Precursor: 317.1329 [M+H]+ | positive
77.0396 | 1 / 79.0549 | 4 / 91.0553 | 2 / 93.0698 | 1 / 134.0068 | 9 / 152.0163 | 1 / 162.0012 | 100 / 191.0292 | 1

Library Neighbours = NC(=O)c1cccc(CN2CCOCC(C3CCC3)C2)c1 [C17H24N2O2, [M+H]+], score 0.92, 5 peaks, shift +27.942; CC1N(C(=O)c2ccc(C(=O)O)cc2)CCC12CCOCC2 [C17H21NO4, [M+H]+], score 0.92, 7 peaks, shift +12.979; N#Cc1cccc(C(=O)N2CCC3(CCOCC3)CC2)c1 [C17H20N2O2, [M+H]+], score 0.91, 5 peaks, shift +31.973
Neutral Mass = 316.1245
Candidate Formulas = C17H20N2O2S (+3.4 ppm), C19H21ClO2 (+8.3 ppm), C22H20S (-9.3 ppm); 52 CHNOPSFCl formulas within 10 ppm
Formula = C17H20N2O2S
Precursor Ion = C17H21N2O2S+
Rdbe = 9
Smiles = O=C(c1cccc2scnc12)N1CCC(O)(C2CCC2)CC1
Instrument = Bruker timsTOF Pro 2
Collision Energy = 40 eV
Ccs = 259.3
